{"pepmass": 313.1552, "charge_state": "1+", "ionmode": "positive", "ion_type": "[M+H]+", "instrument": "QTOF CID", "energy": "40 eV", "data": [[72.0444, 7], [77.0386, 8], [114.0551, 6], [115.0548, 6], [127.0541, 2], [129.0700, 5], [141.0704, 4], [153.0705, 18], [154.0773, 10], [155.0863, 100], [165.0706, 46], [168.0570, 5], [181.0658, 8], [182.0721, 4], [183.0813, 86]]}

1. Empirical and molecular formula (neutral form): C18H20N2O3
2. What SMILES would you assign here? CC(=O)NCCC(=O)NCc1ccccc1Oc1ccccc1
